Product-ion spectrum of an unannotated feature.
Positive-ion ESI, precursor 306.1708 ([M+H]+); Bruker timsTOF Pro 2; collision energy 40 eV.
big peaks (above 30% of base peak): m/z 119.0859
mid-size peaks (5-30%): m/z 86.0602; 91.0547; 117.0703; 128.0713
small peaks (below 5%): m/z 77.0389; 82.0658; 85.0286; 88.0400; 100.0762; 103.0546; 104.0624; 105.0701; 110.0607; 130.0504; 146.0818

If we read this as [M+H]+, the neutral should be 306.1708 - 1.0073 = 305.1635 Da.
The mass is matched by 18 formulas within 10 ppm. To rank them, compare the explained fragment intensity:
C17H23NO4 +2.7 ppm, 100%
C11H24N5O3P +6.1 ppm, 93%
C10H20FN7O3 +7.7 ppm, 93%
Note: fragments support C17H23NO4 best. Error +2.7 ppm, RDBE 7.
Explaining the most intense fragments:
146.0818 C6H12NO3+, loss of C11H12O
128.0713 C6H10NO2+, loss of C11H14O2
119.0859 C9H11+, loss of C8H13NO4
117.0703 C9H9+, loss of C8H15NO4
105.0701 C8H9+, loss of C9H15NO4
91.0547 C7H7+, loss of C10H17NO4; benzyl/tropylium
88.0400 C3H6NO2+, loss of C14H18O2
86.0602 C4H8NO+, loss of C13H16O3
85.0286 C4H5O2+, loss of C13H19NO2
Everything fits Cc1ccccc1C(C)CC(=O)N1CCOC(CC(=O)O)C1, a C17H23NO4 molecule.
